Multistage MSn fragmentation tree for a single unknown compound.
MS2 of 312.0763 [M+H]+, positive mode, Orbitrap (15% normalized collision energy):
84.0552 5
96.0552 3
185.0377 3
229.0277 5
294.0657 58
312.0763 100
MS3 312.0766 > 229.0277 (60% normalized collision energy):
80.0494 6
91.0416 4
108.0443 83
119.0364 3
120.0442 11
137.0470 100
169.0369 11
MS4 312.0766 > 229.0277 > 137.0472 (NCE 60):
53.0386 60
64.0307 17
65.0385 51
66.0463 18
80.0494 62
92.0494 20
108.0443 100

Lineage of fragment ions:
C11H14N5O4S+ -(C3H5N3)-> C8H9N2O4S+ -(CH2NO2S)-> C7H7NO2+
Molecular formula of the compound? C11H13N5O4S. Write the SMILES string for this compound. Cc1ncc(S(=O)(=O)NCc2nncn2C)cc1C(=O)O.
